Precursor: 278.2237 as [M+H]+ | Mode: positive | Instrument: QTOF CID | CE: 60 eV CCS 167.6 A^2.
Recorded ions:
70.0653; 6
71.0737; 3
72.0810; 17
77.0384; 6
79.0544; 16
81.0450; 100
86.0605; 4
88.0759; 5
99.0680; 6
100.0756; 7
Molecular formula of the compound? C16H27N3O
SMILES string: CC(C)n1ccnc1CN1CCOCC(C2CCC2)C1
